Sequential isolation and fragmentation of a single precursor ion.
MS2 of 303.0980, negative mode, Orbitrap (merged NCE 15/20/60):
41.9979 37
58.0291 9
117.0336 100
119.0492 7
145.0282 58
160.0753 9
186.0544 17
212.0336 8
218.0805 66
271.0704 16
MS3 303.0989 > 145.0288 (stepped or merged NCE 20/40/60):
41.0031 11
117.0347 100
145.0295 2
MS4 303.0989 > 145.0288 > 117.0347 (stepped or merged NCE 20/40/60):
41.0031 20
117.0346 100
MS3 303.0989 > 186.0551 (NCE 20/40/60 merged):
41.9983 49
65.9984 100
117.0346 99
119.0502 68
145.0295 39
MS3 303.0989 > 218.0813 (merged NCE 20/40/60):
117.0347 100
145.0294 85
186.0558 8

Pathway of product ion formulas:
C15H15N2O5- -(C6H10N2O3)-> C9H5O2- -(CO)-> C8H5O-
C15H15N2O5- -(C4H7NO3)-> C11H8NO2-
C15H15N2O5- -(C3H3NO2)-> C12H12NO3-
Question: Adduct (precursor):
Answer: [M-H]-
Question: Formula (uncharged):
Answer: C15H16N2O5
Question: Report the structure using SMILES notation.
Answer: COC(=O)C1C2c3ccccc3OC1(C)NC(=O)N2C(C)=O
Question: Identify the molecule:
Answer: (Chimeric precursor selection)
